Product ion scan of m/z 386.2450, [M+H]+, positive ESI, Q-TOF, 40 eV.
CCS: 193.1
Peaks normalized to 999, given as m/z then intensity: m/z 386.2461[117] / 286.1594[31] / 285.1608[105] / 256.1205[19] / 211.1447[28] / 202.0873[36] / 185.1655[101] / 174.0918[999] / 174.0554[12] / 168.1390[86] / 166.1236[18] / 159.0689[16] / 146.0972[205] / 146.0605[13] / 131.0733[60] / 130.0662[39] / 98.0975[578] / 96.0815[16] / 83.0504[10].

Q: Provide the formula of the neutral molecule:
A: C22H31N3O3
Q: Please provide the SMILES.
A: CCOc1cccc2[nH]cc(CC(=O)NC3CCN(CC4CCOC4)CC3)c12
